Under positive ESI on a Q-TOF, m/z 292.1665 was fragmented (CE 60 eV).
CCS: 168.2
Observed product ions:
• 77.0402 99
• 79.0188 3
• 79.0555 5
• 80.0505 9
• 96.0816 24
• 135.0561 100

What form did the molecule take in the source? [M+H]+. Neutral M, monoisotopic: 291.1583. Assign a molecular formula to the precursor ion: C15H22N3O3+. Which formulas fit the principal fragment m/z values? 135.0561 C7H7N2O+, 96.0816 C6H10N+, 77.0402 C6H5+. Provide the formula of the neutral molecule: C15H21N3O3. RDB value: 7. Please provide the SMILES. O=C(O)CCC1CCCN(C(=O)c2cc(C3CC3)[nH]n2)C1. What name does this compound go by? 3-[1-(5-cyclopropyl-1H-pyrazole-3-carbonyl)piperidin-3-yl]propanoic acid.
